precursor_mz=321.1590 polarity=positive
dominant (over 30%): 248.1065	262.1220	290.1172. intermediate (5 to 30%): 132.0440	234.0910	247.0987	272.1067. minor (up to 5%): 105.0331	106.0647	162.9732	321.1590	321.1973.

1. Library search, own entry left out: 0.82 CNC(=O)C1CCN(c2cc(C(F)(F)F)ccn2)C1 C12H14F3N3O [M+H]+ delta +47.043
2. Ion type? [M+H]+
3. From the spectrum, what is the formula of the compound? C20H20N2O2
4. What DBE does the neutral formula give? 12
5. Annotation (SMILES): COc1cccc(-c2[nH]c3ccccc3c2C2CCC(=O)N2C)c1
6. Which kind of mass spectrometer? Orbitrap ID-X
7. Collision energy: NCE 30%
